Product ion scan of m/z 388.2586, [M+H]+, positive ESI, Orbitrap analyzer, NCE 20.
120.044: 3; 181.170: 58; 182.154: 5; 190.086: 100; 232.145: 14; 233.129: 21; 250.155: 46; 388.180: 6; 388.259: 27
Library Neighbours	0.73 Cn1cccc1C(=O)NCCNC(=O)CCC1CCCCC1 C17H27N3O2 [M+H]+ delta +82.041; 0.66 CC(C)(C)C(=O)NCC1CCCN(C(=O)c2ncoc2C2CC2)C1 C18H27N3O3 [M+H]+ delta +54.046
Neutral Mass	387.2522
Formula	C22H33N3O3
Precursor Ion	C22H34N3O3+
Smiles	CC(C)C(=O)Nc1ccc(C(=O)NCCNC(=O)CCC2CCCCC2)cc1
